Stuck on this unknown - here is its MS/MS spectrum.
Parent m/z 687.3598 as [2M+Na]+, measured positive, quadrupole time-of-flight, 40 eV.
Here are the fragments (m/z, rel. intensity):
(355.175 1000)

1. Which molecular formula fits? C17H24N4O3
2. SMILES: CCC(NC(=O)N(C)C(C)Cc1ccc(O)cc1)c1noc(C)n1
